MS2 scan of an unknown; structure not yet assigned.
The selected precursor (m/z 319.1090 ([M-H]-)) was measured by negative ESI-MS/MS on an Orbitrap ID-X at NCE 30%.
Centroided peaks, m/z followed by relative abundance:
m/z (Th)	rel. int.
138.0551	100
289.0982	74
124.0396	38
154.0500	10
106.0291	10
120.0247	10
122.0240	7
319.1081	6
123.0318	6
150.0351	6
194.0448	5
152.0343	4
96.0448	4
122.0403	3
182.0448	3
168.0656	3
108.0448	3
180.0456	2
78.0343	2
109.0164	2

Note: [M-H]- assumed; M = 319.1090 + 1.0073 = 320.1163 Da.
Candidate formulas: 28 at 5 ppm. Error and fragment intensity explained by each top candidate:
C10H18FN6O3P +0.2 ppm, 72%
C9H14F2N8O3 +1.8 ppm, 72%
C11H20N4O5S +2.6 ppm, 70%
C16H17FN2O4 -3.0 ppm, 100%
C14H16F4N2O2 +4.6 ppm, 66%
Result: C16H17FN2O4 explains the most MS/MS signal at -3.0 ppm, RDBE 9.
Observed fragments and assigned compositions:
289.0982 C15H14FN2O3-, loss of formaldehyde (CH2O)
154.0500 C7H8NO3-, loss of C9H8FNO
138.0551 C7H8NO2-, loss of C9H8FNO2
124.0396 C6H6NO2-, loss of C10H10FNO2
123.0318 C6H5NO2-, loss of C10H11FNO2
122.0240 C6H4NO2-, loss of C10H12FNO2
106.0291 C6H4NO-, loss of C10H12FNO3
Bond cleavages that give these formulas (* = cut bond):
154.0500 *n1cc(OC)c(=O)cc1CO
Answer: C16H17FN2O4, COc1cn(CC(=O)NCc2ccc(F)cc2)c(CO)cc1=O
